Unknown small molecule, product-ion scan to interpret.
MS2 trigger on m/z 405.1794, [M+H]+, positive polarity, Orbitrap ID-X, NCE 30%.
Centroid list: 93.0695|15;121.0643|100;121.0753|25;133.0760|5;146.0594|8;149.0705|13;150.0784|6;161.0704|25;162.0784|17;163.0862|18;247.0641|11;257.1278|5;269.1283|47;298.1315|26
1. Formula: C24H24N2O4
2. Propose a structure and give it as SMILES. Cc1ccc(OCC(=O)Nc2ccc(NC(=O)COc3ccc(C)cc3)cc2)cc1
